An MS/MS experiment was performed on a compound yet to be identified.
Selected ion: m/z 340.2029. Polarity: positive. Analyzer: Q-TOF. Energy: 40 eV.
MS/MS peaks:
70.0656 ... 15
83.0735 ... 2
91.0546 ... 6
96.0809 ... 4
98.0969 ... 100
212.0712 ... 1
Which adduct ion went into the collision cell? [M+H]+. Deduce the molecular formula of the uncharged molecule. C20H25N3O2. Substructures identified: amide; tertiary amine; benzene ring; pyridine; piperidine. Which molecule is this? 2-(benzyloxy)-N-methyl-N-(1-methylpiperidin-4-yl)pyridine-4-carboxamide. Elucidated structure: CN1CCC(N(C)C(=O)c2ccnc(OCc3ccccc3)c2)CC1.
